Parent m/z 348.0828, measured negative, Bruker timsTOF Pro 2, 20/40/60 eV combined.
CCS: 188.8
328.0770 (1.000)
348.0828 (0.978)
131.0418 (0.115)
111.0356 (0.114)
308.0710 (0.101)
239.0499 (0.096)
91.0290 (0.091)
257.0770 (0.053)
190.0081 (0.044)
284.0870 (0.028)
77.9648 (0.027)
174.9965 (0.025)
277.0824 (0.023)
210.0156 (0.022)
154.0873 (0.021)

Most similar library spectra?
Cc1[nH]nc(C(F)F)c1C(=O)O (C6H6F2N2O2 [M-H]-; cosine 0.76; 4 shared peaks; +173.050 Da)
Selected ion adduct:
[M-H]-
Neutral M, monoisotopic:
349.0908
Write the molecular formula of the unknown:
C13H17F2N3O4S
Q: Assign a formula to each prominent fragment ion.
328.0770 C13H15FN3O4S-, 131.0418 C5H5F2N2-, 111.0356 C5H4FN2-
Neutral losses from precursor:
FH (hydrogen fluoride) to 328.0770
Connectivity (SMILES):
O=C(O)C1CC12CCN(S(=O)(=O)c1cnn(CC(F)F)c1)CC2
